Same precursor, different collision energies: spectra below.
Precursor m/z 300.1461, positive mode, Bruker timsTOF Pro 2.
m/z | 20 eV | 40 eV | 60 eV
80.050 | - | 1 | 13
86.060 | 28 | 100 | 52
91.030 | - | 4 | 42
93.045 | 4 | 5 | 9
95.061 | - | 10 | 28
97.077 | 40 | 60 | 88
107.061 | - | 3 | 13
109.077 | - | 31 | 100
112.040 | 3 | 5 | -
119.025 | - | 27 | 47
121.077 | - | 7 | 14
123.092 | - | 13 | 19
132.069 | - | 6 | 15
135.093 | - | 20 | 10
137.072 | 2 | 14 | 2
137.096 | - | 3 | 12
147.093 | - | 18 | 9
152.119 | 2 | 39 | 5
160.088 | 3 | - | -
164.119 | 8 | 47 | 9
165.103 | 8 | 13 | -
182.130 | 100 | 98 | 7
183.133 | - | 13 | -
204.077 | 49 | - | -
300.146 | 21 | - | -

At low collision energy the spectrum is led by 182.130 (C9H16N3O+); at high energy, 109.077 (C6H9N2+) takes over.
adduct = [M+H]+
fragments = 204.077 C10H10N3O2+; 182.130 C9H16N3O+; 165.103 C9H13N2O+; 164.119 C9H14N3+; 152.119 C8H14N3+; 147.093 C9H11N2+; 137.072 C7H9N2O+; 135.093 C8H11N2+
formula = C15H17N5O2
smiles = Cc1c(C2OCCC2NC(=O)c2cc(C#N)c[nH]2)cnn1C
name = 4-cyano-N-[(2R,3S)-2-(1,5-dimethyl-1H-pyrazol-4-yl)oxolan-3-yl]-1H-pyrrole-2-carboxamide
